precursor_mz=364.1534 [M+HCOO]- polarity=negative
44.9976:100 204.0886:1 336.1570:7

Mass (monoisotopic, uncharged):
319.1545
Which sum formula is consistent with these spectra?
C17H17N7
Structure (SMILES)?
Cc1nc2ccccc2n1C1CN(c2cc(C)nc3ncnn23)C1
Instrument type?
Orbitrap ID-X
Collision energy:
NCE 15%
